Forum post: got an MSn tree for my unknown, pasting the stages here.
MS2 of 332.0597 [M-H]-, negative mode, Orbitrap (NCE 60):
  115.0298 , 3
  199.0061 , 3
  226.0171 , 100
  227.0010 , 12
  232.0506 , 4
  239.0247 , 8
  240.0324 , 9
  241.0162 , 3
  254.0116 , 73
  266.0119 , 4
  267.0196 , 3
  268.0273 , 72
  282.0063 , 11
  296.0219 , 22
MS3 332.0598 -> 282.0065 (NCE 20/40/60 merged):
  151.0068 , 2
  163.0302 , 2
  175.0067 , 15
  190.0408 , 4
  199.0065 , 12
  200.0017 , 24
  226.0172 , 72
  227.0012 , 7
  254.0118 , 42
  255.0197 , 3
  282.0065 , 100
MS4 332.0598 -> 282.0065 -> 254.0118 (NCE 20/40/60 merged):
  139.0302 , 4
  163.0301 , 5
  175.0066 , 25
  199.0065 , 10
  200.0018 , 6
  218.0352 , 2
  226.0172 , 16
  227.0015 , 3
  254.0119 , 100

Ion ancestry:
C16H12ClFN3O2- -(C2H7F)-> C14H5ClN3O2- -(CO)-> C13H5ClN3O-
{"formula": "C16H13ClFN3O2", "class": "Benzodiazines", "smiles": "COc1cc2ncnc(Nc3ccc(Cl)cc3F)c2cc1OC"}
